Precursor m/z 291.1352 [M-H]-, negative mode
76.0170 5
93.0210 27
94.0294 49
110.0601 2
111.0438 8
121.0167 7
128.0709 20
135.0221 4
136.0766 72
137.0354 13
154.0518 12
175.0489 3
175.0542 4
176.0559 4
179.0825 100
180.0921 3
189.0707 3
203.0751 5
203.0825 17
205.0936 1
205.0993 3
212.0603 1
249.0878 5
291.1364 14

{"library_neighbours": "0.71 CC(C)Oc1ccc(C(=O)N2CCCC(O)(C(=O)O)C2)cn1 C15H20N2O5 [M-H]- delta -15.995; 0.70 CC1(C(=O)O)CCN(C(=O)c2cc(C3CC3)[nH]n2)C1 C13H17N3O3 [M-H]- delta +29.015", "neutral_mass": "292.1423", "formula": "C15H20N2O4", "precursor_ion": "C15H19N2O4-", "smiles": "CC(C)Oc1ccc(C(=O)NC2CCCC2C(=O)O)cn1", "instrument": "Bruker timsTOF Pro 2", "collision_energy": "40 eV", "ccs": "191.0"}
